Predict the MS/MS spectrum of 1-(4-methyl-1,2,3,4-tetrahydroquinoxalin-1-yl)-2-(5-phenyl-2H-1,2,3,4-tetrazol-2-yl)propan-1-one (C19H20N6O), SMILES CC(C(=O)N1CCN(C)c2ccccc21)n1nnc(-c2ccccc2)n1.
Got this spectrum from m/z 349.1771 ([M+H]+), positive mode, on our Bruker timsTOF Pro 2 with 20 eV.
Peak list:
data = [(104.050, 5), (145.076, 27), (147.092, 57), (149.105, 2), (158.097, 2), (159.092, 59), (175.123, 4), (187.086, 3), (187.123, 100), (190.133, 3), (200.118, 3), (201.103, 9), (203.118, 32), (216.113, 7), (218.129, 89), (250.133, 9), (251.138, 4), (293.176, 16), (321.171, 34), (349.177, 11)]
CCS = 180.3
